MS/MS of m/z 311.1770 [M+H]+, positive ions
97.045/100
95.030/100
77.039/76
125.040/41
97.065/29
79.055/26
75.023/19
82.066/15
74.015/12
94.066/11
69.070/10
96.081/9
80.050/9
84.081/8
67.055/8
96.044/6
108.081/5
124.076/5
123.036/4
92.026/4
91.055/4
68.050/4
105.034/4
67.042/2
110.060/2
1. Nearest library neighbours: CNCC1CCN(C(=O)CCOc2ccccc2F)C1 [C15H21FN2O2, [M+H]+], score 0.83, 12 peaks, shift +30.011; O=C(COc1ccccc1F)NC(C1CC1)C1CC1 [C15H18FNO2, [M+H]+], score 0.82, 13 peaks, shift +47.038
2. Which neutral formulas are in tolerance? C16H23FN2O3 (+1.5 ppm), C14H25F3N2S (+2.2 ppm), C10H24FN6O2P (+4.8 ppm); 25 CHNOPSFCl formulas within 10 ppm
3. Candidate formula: C16H23FN2O3
4. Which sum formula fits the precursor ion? C16H24FN2O3+
5. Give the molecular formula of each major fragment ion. 125.040 C7H6FO+, 97.065 C6H9O+, 97.045 C6H6F+, 95.030 C6H4F+, 82.066 C5H8N+, 79.055 C6H7+, 77.039 C6H5+, 75.023 C6H3+
6. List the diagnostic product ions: 77.039 = phenyl
7. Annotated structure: CN(C)C1(CNC(=O)COc2ccccc2F)CCOCC1
8. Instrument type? Bruker timsTOF Pro 2
9. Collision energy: 60 eV
10. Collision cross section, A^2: 171.4
